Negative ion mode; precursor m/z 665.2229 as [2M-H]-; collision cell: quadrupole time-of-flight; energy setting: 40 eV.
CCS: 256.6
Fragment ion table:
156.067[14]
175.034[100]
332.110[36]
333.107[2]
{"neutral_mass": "333.1147", "formula": "C16H19N3O3S", "groups": "alcohol, urea, benzene ring, thiazole", "smiles": "c1(-c2cnc(NC(=O)NCC3(O)CCOCC3)s2)ccccc1"}
